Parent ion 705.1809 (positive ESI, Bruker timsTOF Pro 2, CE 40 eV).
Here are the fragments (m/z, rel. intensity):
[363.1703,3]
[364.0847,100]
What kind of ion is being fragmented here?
[2M+Na]+
Molecular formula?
C16H15N5O2S
